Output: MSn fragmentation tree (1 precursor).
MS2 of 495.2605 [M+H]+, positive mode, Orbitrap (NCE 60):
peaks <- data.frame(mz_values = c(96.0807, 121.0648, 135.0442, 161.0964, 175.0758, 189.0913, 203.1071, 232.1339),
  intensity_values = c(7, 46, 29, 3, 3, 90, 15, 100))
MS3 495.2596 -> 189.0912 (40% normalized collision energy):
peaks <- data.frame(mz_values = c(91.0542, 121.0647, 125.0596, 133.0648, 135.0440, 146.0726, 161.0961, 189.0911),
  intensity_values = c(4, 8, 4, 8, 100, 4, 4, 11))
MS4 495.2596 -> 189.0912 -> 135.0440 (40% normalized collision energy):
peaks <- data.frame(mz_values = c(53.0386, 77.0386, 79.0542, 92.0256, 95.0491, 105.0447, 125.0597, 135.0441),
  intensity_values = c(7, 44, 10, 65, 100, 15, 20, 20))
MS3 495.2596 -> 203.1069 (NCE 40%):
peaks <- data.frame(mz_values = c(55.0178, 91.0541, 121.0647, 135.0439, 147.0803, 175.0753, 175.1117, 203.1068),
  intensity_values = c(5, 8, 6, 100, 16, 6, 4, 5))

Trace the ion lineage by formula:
C27H35N4O5+ -(C15H22N4O3)-> C12H13O2+ -(C4H6)-> C8H7O2+
C27H35N4O5+ -(C14H20N4O3)-> C13H15O2+
Which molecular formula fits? C27H34N4O5
Proposed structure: C1CC1CN(Cc1nc2c(c(=O)[nH]1)COCC2)C(=O)CN1CCC(C(=O)c2ccc(OC)cc2)CC1
Which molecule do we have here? NVP-TNKS656
